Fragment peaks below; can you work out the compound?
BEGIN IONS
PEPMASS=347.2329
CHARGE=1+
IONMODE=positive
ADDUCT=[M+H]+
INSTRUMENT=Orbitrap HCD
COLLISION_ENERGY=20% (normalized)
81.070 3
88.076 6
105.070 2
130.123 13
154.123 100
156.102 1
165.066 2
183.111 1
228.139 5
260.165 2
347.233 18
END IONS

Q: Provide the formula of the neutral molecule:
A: C20H30N2O3
Q: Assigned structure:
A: COCc1cccc(CNC(=O)CC2(N3CCOCC3)CCCC2)c1
